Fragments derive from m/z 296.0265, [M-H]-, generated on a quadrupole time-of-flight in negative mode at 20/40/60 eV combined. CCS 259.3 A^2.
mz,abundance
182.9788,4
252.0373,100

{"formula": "C12H12ClN3O2S", "name": "2-[2-(4-chloro-1,5-dimethyl-1H-pyrazol-3-yl)ethenyl]-5-methyl-1,3-thiazole-4-carboxylic acid", "smiles": "Cc1sc(C=Cc2nn(C)c(C)c2Cl)nc1C(=O)O"}
